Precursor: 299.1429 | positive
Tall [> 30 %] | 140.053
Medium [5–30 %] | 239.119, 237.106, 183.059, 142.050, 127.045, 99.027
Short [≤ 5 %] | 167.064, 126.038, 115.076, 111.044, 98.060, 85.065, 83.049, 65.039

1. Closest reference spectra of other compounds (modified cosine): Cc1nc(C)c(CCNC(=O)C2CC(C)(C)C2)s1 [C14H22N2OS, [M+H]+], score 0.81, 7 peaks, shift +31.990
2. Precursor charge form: [M+H]+
3. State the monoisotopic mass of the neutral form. 298.1351
4. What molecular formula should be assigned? C14H22N2O3S
5. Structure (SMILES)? C(Cc1sc(C)nc1C)NC(=O)C1(OC)CCOCC1
6. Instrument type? Bruker timsTOF Pro 2
7. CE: 40 eV
8. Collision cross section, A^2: 168.7
